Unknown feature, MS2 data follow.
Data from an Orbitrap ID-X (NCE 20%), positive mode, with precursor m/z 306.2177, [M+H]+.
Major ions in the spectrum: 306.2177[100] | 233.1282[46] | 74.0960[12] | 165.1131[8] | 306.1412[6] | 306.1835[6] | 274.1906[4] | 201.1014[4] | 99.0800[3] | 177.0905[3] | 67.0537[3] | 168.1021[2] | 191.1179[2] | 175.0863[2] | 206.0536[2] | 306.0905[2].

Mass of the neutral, [M+H]+ basis: 306.2177 - 1.0073 = 305.2104 Da
5 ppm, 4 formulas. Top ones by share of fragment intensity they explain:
C17H27N3O2 +0.3 ppm, 85%
C10H27N9S -1.9 ppm, 69%
C12H28ClN7 +3.1 ppm, 75%
m/z 274.1906 fits C16H24N3O+ from C17H27N3O2 but has no sub-formula in C12H28ClN7.
Most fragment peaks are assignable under C17H27N3O2, so it is kept (+0.3 ppm, RDBE 6).
Identify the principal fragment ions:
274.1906 C16H24N3O+, loss of methanol (CH4O)
233.1282 C13H17N2O2+, loss of diethylamine (C4H11N)
201.1014 C12H13N2O+, loss of C5H15NO
99.0800 C6H11O+, loss of C11H17N3O
74.0960 C4H12N+, loss of C13H16N2O2
Substructure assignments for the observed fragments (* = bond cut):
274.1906 *CCn1nccc1C12CCC(C1)C2C(=O)N(CC)CC
233.1282 *C(=O)C1C2CCC1(c1ccnn1CCOC)C2
201.1014 *CCn1nccc1C12CCC(C1)C2C(*)=O
74.0960 *N(CC)CC
So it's CCN(CC)C(=O)C1C2CCC1(c1ccnn1CCOC)C2, which fits C17H27N3O2.
